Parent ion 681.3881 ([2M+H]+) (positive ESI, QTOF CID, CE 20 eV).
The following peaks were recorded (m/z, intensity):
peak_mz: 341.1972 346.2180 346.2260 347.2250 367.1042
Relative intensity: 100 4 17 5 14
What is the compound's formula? C19H24N4O2
Assign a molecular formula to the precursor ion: C38H49N8O4+
Which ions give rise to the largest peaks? 341.1972 C19H25N4O2+
